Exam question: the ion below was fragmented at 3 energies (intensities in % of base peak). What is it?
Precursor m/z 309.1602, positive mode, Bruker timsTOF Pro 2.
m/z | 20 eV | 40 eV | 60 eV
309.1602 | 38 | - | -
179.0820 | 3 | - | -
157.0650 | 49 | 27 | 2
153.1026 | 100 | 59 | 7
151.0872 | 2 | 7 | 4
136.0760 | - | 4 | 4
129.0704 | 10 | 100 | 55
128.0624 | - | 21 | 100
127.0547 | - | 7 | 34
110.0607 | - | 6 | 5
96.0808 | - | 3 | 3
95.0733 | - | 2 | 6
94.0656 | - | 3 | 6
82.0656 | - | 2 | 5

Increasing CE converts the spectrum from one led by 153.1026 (C8H13N2O+) to one led by 128.0624 (C10H8+).
Question: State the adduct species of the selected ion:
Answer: [M+H]+
Question: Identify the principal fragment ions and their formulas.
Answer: 157.0650 C11H9O+, 153.1026 C8H13N2O+, 129.0704 C10H9+, 128.0624 C10H8+, 127.0547 C10H7+
Question: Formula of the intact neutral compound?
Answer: C19H20N2O2
Question: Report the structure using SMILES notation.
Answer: o1ccnc1C1CCN(C(=O)C2C3Cc4ccccc4C32)CC1
